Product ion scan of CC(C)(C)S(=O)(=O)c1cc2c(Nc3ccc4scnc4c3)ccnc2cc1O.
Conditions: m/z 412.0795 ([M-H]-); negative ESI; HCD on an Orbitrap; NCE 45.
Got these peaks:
|Ion m/z|rel_int|Annotation|
|:-:|:-:|:-:|
|41.998|17||
|44.998|17||
|84.008|3||
|172.039|2||
|188.004|7||
|206.027|9||
|290.038|100|C16H8N3OS-|
|291.046|44||
|292.054|24|C16H10N3OS-|
|306.033|3||
|307.041|2||
|338.005|8|C16H8N3O2S2-|
|412.079|3|C20H18N3O3S2-|
